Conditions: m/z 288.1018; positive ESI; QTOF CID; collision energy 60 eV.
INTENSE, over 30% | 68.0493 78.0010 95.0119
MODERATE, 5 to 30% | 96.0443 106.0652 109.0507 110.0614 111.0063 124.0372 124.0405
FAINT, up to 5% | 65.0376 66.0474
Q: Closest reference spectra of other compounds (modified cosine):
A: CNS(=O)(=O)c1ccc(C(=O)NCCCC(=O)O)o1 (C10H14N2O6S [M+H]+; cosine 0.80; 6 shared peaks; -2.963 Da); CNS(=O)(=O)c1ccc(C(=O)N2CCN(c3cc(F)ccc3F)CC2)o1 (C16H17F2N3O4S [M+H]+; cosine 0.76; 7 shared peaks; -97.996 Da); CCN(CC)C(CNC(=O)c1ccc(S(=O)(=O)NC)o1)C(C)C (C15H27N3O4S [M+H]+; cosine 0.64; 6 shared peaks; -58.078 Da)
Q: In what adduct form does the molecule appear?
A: [M+H]+
Q: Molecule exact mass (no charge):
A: 287.0940
Q: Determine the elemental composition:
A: C11H17N3O4S
Q: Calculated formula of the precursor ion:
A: C11H18N3O4S+
Q: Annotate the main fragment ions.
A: 95.0119 C5H3O2+; 78.0010 CH4NOS+; 68.0493 C4H6N+
Q: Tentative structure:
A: N(C)S(=O)(=O)c1ccc(C(=O)N2CCNC(C)C2)o1
Q: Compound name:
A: N-methyl-5-(3-methylpiperazine-1-carbonyl)furan-2-sulfonamide
